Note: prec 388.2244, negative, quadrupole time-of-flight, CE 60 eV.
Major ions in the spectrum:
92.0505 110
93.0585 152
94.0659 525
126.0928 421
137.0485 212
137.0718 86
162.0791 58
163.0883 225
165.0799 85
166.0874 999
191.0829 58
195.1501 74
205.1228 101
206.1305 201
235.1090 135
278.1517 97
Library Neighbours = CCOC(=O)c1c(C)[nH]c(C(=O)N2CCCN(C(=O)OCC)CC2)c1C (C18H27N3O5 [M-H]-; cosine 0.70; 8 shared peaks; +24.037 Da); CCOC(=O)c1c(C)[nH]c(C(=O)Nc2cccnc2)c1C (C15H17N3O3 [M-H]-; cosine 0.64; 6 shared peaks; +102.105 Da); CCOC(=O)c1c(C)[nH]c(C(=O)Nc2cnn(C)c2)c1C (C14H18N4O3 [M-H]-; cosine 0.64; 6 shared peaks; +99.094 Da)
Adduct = [M-H]-
Formula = C21H31N3O4
Smiles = CCOC(=O)c1c(C)[nH]c(C(=O)N2CCN(C(=O)CC3CCCC3)CC2)c1C
